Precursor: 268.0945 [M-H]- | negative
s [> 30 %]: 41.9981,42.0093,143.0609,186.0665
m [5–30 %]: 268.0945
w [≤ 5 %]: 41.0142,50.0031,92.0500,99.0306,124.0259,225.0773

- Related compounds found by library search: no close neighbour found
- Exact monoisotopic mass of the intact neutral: 269.1025
- What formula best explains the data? C12H11N7O
- The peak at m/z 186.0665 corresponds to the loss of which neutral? C2H2N4
- Any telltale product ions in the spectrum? 41.9981 = cyanate
- What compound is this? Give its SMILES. O=C(NCc1nn[nH]n1)c1ccn(-c2ccccc2)n1
- Instrument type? Orbitrap ID-X
- CE: 30% (normalized)
